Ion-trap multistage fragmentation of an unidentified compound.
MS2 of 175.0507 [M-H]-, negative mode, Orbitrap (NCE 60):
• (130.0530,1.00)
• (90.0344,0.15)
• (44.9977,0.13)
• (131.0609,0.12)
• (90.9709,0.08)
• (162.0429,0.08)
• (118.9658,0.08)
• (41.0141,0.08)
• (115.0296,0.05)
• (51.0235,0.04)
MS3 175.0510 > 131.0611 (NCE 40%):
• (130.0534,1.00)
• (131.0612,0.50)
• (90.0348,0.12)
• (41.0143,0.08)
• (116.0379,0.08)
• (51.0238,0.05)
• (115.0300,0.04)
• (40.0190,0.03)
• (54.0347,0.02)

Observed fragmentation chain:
C9H7N2O2- -(CO2)-> C8H7N2-
Formula: C9H8N2O2
Smiles: Cc1c(C(=O)O)ccc2cncn12
